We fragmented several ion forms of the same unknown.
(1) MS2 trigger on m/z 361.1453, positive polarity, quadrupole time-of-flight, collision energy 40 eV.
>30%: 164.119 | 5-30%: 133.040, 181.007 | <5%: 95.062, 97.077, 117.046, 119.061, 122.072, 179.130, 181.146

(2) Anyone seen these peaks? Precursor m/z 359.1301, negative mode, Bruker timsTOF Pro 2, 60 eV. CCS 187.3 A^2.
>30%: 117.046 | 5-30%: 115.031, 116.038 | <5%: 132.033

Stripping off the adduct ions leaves 360.1380 from 361.1453 as [M+H]+, 360.1374 from 359.1301 as [M-H]-.
Formula: C16H20N6O2S
Fragments: from the [M+H]+ precursor, 181.146 C9H17N4+, 181.007 C7H5N2O2S+, 164.119 C9H14N3+, 122.072 C6H8N3+, 117.046 C7H5N2+
Smiles: c1ccnc2[nH]cc(S(=O)(=O)NC3CCCn4nc(C(C)C)nc43)c12
